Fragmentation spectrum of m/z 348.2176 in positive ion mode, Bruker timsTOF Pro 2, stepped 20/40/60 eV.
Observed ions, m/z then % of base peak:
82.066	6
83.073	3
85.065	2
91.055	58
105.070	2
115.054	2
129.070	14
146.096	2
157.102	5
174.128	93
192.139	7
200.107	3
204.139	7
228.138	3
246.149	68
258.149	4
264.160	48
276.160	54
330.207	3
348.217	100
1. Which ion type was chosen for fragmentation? [M+H]+
2. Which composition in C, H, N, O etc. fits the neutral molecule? C20H29NO4
3. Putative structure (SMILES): O=C(CCOC1CCOCC1)N1CCCC(CO)(c2ccccc2)C1
